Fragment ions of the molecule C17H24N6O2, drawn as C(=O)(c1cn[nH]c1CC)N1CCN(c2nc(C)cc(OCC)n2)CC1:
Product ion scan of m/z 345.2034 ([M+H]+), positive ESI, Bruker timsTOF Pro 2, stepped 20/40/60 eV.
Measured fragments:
95.0612 (0.07),
108.0328 (0.05),
123.0563 (1.00),
152.0828 (0.19),
180.1143 (0.05),
195.1245 (0.03),
223.1560 (0.43),
345.2035 (0.48)
